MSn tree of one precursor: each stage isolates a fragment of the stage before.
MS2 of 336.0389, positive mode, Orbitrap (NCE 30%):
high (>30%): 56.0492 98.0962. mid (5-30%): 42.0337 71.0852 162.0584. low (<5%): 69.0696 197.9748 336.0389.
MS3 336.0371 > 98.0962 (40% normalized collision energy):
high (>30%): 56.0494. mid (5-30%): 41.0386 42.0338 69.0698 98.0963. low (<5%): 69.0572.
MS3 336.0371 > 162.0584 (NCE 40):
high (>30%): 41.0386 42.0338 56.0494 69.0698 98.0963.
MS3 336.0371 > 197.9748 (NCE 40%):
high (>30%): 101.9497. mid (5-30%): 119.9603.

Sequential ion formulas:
C11H19BrN3O2S+ -(C5H7BrN2O2S)-> C6H12N+
C11H19BrN3O2S+ -(C5H7BrN2)-> C6H12NO2S+
Adduct: [M+H]+
Formula: C11H18BrN3O2S
Smiles: Cc1nn(S(=O)(=O)N2CCC(C)CC2)c(C)c1Br
